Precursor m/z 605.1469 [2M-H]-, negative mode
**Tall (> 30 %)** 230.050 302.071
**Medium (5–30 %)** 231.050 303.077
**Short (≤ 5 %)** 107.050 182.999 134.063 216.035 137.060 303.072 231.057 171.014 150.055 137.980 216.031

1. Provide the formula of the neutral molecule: C12H17NO6S
2. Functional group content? carboxylic acid, methoxy, sulfonamide, benzene ring
3. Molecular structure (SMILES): COc1cccc(OC)c1S(=O)(=O)N(C)CCC(=O)O
4. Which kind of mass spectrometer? Bruker timsTOF Pro 2
5. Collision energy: 20/40/60 eV combined
6. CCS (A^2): 224.9
